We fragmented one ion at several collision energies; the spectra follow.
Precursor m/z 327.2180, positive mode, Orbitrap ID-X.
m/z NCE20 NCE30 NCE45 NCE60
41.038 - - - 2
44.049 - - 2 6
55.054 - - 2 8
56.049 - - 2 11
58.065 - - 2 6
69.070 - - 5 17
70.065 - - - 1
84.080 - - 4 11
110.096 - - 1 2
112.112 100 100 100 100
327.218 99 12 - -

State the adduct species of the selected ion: [M+H]+
Proposed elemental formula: C19H26N4O
What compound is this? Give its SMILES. Cc1cccc(C)c1NC(=O)c1cnn(CCN2CCCCC2)c1
